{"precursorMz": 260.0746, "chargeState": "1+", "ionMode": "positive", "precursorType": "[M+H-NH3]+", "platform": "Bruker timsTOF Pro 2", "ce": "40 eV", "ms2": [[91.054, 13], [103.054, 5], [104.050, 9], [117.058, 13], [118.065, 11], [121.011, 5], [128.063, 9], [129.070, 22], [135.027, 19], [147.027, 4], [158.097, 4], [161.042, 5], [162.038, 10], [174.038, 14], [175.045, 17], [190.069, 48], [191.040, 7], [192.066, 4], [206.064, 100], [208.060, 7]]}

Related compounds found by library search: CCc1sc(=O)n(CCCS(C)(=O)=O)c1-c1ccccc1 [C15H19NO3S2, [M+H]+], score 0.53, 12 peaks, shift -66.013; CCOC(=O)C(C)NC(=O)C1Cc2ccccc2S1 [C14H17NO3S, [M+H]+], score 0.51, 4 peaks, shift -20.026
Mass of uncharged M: 276.0932
Based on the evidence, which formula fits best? C14H16N2O2S
What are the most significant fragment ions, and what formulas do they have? 206.064 C11H12NOS+; 190.069 C11H12NS+; 175.045 C10H9NS+
Groups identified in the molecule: amide, benzene ring, thiazole
Suggested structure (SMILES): CCc1sc(=O)n(CCC(N)=O)c1-c1ccccc1
